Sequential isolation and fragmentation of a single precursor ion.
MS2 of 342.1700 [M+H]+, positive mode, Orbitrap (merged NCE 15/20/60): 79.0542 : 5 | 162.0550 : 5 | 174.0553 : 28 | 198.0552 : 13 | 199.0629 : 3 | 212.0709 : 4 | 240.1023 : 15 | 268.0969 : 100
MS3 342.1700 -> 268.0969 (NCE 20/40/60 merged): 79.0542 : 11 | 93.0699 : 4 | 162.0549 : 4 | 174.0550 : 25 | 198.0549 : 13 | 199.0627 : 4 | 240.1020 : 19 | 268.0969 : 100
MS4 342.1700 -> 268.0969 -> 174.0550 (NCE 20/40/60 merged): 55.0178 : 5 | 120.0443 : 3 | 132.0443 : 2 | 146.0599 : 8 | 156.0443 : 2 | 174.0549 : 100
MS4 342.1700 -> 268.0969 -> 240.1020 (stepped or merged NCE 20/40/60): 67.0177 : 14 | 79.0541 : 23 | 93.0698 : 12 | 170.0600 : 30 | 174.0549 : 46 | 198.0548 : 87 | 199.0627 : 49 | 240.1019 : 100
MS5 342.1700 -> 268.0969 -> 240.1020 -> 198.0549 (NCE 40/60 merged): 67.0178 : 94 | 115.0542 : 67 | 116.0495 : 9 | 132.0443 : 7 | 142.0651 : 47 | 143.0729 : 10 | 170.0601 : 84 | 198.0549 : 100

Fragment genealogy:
C20H24NO4+ -(C4H10O)-> C16H14NO3+ -(C6H6O)-> C10H8NO2+
C20H24NO4+ -(C4H10O)-> C16H14NO3+ -(CO)-> C15H14NO2+ -(C3H6)-> C12H8NO2+
Proposed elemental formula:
C20H23NO4
SMILES:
CC(C)COC(=O)c1ccccc1N1C(=O)C2C3CCC(C3)C2C1=O
